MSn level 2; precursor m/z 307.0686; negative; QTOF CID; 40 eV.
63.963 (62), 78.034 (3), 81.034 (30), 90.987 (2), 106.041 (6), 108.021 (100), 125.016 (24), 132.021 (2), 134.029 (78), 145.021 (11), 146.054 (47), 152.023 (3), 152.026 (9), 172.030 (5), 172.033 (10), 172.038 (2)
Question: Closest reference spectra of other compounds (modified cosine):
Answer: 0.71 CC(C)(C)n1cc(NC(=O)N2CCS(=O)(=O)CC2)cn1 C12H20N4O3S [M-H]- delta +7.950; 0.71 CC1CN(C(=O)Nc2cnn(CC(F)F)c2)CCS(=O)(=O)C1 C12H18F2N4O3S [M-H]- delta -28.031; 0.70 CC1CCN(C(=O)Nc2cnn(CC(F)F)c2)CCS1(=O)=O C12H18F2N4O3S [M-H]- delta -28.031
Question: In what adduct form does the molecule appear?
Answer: [M-H]-
Question: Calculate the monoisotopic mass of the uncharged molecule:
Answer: 308.0755
Question: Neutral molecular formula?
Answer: C10H14F2N4O3S
Question: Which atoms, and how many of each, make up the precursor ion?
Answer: C10H13F2N4O3S-
Question: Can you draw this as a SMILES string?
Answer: O=C(Nc1cnn(CC(F)F)c1)N1CCS(=O)(=O)CC1
